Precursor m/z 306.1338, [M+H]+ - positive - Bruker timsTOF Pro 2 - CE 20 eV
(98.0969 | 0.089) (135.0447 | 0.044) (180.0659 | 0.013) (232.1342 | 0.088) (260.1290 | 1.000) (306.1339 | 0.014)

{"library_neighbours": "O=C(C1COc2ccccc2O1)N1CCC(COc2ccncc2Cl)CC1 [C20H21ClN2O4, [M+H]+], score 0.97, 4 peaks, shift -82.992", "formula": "C16H19NO5", "precursor_ion": "C16H20NO5+", "smiles": "C1(C(=O)NC2(C(=O)O)CCCCC2)COc2ccccc2O1"}
